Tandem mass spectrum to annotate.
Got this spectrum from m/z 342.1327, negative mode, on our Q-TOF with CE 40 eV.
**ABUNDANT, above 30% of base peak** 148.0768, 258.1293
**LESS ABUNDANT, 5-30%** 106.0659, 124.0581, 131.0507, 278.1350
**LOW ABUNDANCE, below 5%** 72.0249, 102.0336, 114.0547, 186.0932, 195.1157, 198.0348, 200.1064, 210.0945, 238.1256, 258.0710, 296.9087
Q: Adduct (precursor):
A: [M-H]-
Q: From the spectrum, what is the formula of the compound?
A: C17H20F3NO3
Q: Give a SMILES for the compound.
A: O=C(CCc1ccc(C(=O)O)cc1)NC1CCC(C(F)(F)F)CC1
Q: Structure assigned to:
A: 4-(2-{[4-(trifluoromethyl)cyclohexyl]carbamoyl}ethyl)benzoic acid
